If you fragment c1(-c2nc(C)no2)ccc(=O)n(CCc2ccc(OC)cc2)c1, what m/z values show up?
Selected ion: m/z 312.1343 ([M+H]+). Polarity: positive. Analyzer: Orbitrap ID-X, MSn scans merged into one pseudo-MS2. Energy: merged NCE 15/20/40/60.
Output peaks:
51.023 | 7%
65.038 | 3% = C5H5+
77.038 | 24% = C6H5+
78.046 | 2% = C6H6+
79.054 | 31% = C6H7+
91.054 | 29% = C7H7+
92.062 | 3% = C7H8+
95.049 | 16% = C6H7O+
103.054 | 26% = C8H7+
105.045 | 6%
105.070 | 40% = C8H9+
120.057 | 6%
135.080 | 100% = C9H11O+
312.134 | 10% = C17H18N3O3+
